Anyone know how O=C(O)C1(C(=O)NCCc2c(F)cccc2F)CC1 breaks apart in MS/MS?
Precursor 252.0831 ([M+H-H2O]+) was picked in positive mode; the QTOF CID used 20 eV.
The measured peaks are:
MZ	97.029	113.025	123.063	166.066	216.082
relative abundance	100	53	36	43	36
